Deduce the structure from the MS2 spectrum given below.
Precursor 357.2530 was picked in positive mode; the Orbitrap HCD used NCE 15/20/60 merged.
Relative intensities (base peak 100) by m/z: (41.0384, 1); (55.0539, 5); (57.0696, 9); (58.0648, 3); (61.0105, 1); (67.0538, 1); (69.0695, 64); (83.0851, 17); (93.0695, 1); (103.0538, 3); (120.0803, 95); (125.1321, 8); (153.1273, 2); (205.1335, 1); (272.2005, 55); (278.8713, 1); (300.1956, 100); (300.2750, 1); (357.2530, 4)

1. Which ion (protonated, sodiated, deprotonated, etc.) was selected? [M+H]+
2. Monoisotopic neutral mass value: 356.2464
3. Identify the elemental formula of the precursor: C22H33N2O2+
4. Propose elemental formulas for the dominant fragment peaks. 300.1956 C19H26NO2+; 272.2005 C18H26NO+; 120.0803 C8H10N+; 83.0851 C6H11+; 69.0695 C5H9+
5. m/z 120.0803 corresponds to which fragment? C8H10N+
6. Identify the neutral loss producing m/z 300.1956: C3H7N
7. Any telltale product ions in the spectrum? 120.0803 = phenylalanine immonium; 57.0696 = butyl cation
8. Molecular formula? C22H32N2O2
9. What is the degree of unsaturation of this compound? 8
10. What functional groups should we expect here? amide; benzene ring
11. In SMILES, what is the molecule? CC(C)C1CCC(C(=O)NC(Cc2ccccc2)C(=O)NC2CC2)CC1
